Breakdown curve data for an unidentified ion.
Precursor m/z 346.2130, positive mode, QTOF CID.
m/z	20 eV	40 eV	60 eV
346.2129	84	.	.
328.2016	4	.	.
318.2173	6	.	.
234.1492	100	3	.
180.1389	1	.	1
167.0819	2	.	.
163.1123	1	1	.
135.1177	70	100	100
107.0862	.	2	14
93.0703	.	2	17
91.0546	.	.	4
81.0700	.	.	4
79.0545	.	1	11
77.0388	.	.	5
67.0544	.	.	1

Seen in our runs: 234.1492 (C14H20NO2+) tops the low-energy scan, 135.1177 (C10H15+) tops the high-energy scan.
ADDUCT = [M+H]+
FRAGMENTS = 234.1492 C14H20NO2+; 135.1177 C10H15+; 107.0862 C8H11+; 93.0703 C7H9+; 79.0545 C6H7+
FORMULA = C19H27N3O3
SMILES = Cc1noc(C)c1NC(=O)CCNC(=O)C12CC3CC(CC(C3)C1)C2
